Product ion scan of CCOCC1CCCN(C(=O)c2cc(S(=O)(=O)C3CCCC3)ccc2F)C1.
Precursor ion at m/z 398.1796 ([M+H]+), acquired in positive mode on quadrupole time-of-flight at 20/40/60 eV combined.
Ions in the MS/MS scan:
94.022 7 C6H3F+
122.017 55 C7H3FO+
139.019 2
170.991 4 C7H4FO2S+
186.986 100 C7H4FO3S+
255.049 87 C12H12FO3S+
284.076 7 C13H15FNO3S+
298.092 2 C14H17FNO3S+
352.138 38 C18H23FNO3S+
398.181 71 C20H29FNO4S+
CCS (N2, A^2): 195.5
